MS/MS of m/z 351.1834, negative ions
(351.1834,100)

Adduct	[M-H]-
Formula	C20H24N4O2
Instrument	Orbitrap ID-X
Collision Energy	NCE 20
